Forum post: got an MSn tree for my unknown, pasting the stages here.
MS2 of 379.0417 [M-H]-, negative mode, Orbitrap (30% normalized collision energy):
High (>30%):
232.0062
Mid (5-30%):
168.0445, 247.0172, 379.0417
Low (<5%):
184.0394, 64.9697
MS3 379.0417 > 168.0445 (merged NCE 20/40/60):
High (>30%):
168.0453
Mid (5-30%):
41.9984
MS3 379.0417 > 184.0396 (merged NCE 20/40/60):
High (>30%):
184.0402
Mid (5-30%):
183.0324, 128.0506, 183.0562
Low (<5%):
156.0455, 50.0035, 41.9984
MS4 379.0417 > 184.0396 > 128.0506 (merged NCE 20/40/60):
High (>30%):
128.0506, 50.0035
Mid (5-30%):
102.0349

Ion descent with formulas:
C16H15N2O5S2- -(C5H9NO4S2)-> C11H6NO-
- Give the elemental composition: C16H16N2O5S2
- Report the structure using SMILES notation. CSCCC(NS(=O)(=O)c1ccc2c3c(cccc13)C(=O)N2)C(=O)O
